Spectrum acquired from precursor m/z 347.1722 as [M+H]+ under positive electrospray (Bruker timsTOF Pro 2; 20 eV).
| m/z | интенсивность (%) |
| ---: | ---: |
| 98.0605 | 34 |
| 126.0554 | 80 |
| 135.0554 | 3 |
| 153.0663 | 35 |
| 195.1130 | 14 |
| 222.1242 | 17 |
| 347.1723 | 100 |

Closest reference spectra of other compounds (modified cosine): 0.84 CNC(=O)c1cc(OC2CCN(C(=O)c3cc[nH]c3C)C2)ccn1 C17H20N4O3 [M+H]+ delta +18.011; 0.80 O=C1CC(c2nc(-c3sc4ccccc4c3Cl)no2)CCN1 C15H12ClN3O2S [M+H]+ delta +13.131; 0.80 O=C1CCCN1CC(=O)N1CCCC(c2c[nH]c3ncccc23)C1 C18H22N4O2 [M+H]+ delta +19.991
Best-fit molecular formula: C17H22N4O4
Precursor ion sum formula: C17H23N4O4+
Structure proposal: CNC(=O)c1cc(OC2CCN(C(=O)CN3CCCC3=O)C2)ccn1
Compound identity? N-methyl-4-({1-[2-(2-oxopyrrolidin-1-yl)acetyl]pyrrolidin-3-yl}oxy)pyridine-2-carboxamide
